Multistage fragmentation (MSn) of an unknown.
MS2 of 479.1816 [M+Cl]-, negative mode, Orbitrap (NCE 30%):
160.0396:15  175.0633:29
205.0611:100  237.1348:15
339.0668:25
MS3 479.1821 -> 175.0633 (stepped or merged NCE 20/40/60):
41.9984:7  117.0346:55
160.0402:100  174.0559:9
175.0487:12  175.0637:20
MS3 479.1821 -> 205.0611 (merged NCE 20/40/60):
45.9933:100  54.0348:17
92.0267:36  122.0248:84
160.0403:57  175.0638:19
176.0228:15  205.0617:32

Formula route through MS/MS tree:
C21H28ClN6O5- -(C13H21ClN2O4)-> C8H7N4O-
- Molecular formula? C21H28N6O5
- What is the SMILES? CCC(NC(=O)Nc1cnn(CC(=O)N2CC(C)OC(C)C2)c1)c1cccc([N+](=O)[O-])c1
